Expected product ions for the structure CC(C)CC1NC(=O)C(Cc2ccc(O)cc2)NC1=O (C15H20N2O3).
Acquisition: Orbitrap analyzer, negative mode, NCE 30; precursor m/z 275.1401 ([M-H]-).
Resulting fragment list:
275.1392: 49 [C15H19N2O3-], 169.0974: 1000 [C8H13N2O2-], 155.0818: 51 [C7H11N2O2-], 41.9980: 37 [CNO-]
